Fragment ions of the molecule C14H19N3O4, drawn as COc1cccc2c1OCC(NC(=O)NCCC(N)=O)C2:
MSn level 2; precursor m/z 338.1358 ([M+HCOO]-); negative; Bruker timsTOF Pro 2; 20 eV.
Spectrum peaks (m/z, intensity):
292.131: 100%
221.093: 66%
178.086: 16%
293.129: 4%
130.061: 4%
130.065: 4%
Ion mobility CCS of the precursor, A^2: 183.5
